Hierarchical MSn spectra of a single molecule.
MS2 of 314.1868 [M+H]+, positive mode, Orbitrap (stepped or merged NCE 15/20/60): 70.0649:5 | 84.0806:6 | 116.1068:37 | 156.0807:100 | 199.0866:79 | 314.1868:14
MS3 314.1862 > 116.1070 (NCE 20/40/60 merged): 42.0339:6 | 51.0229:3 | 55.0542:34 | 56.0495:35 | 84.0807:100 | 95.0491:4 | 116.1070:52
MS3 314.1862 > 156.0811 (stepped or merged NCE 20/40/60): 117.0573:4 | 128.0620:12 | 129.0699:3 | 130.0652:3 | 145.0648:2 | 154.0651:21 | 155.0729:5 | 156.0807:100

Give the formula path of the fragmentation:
C18H24N3O2+ -(C12H10N2O)-> C6H14NO+
C18H24N3O2+ -(C7H14N2O2)-> C11H10N+
What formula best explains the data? C18H23N3O2
Q: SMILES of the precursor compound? c1ccnc2c(CCNC(=O)N3CCC(OC)CC3)cccc12
